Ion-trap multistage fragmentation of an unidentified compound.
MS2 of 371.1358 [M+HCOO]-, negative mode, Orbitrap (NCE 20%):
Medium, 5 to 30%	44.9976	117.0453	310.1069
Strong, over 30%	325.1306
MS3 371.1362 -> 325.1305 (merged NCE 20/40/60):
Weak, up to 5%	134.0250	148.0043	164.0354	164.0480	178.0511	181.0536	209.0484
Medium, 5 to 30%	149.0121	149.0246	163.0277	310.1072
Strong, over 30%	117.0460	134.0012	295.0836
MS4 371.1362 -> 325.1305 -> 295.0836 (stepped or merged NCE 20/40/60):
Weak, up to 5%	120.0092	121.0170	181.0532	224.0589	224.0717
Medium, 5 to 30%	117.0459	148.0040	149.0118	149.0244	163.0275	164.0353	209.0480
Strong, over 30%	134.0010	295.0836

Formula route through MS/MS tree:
C18H19N4O5- -(CH2O2)-> C17H17N4O3- -(C2H6)-> C15H11N4O3-
Formula	C17H18N4O3
Smiles	COc1cc(-c2nnn(-c3ccccc3)c2N)cc(OC)c1OC
